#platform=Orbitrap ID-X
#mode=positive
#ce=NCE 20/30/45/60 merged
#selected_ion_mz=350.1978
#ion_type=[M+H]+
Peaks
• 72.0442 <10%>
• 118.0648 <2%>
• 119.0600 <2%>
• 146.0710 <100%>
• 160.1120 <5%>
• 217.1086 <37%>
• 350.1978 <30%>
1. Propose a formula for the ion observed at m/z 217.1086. C11H13N4O+
2. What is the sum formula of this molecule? C20H23N5O
3. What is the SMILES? c1(C)cnc2c(cnn2CC(=O)NCCN2CCc3ccccc3C2)c1
